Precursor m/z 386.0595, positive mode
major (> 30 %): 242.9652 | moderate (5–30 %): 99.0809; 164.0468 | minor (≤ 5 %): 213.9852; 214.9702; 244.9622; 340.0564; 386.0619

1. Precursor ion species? [M+H]+
2. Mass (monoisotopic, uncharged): 385.0525
3. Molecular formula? C16H20BrNO5
4. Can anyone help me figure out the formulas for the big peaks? 340.0564 C15H19BrNO3+, 242.9652 C9H8BrO3+, 213.9852 C8H9BrNO+, 164.0468 C9H8O3+, 99.0809 C6H11O+
5. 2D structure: COc1ccc(C(NC(=O)C2OC(C)CC2C)C(=O)O)cc1Br
6. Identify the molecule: 2-(3-bromo-4-methoxyphenyl)-2-[(3,5-dimethyloxolan-2-yl)formamido]acetic acid
7. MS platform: Bruker timsTOF Pro 2
8. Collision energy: 20 eV
9. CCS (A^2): 182.3
